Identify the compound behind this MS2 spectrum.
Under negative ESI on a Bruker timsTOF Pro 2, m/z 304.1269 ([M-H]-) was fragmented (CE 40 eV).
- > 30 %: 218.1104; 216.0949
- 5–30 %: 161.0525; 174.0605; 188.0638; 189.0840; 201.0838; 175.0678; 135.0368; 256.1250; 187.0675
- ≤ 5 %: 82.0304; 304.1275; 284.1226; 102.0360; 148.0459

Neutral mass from [M-H]-: 304.1269 + 1.0073 = 305.1342 Da.
Tolerance 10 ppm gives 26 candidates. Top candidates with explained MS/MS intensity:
C16H17F2N3O +0.7 ppm, 100%
C15H22ClF2NO -5.3 ppm, 100%
C9H14F3N9 +5.7 ppm, 99%
The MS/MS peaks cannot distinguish C16H17F2N3O from C15H22ClF2NO. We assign C16H17F2N3O (+0.7 ppm error, RDBE 9).
Candidate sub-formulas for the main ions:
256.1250 C15H15FN3-, loss of CHFO
218.1104 C12H13FN3-, loss of C4H3FO
201.0838 C12H10FN2-, loss of C4H6FNO
187.0675 C11H8FN2-, loss of C5H8FNO
175.0678 C10H8FN2-, loss of C6H8FNO
161.0525 C9H6FN2-, loss of C7H10FNO
135.0368 C7H4FN2-, loss of C9H12FNO
82.0304 C4H4NO-, loss of C12H12F2N2
Product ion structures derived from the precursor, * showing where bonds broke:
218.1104 *N1CCC(c2nc3c(F)cccc3[nH]2)CC1
201.0838 *CCC(CC*)c1nc2c(F)cccc2[nH]1
135.0368 *c1nc2c(F)cccc2[nH]1
Output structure C1C(F)C1C(=O)N1CCC(c2nc3c(F)cccc3[nH]2)CC1, formula C16H17F2N3O.
